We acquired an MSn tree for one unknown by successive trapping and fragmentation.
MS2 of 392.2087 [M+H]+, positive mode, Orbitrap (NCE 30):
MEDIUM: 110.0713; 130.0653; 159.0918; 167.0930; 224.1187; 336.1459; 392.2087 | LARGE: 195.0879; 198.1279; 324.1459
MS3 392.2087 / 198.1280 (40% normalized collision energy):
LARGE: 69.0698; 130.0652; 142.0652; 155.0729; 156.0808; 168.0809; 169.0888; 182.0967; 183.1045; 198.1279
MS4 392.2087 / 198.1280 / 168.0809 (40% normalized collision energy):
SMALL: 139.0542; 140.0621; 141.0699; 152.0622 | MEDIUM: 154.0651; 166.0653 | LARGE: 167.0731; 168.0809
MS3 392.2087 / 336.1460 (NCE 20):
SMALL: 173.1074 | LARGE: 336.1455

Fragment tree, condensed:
C22H26N5O2+, minus C8H10N4O2 gives C14H16N+, minus C2H6 gives C12H10N+
C22H26N5O2+, minus C4H8 gives C18H18N5O2+
- What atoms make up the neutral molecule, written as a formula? C22H25N5O2
- What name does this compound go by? 3,12-Dihydroroquefortine
- Tentative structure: C=CC(C)(C)C12CC3C(=O)NC(Cc4cnc[nH]4)C(=O)N3C1Nc1ccccc12
